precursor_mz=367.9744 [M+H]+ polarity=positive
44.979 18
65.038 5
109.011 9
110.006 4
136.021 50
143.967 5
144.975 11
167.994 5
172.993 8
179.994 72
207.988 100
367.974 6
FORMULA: C14H10ClN3OS3
SMILES: c12ccccc1nc(SCC(=O)NN=Cc1ccc(Cl)s1)s2
NAME: 2-(1,3-benzothiazol-2-ylsulfanyl)-N'-[(E)-(5-chlorothiophen-2-yl)methylidene]acetohydrazide
INSTRUMENT: Orbitrap ID-X, MSn scans merged into one pseudo-MS2
COLLISION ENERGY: stepped or merged NCE 20/30/40/60
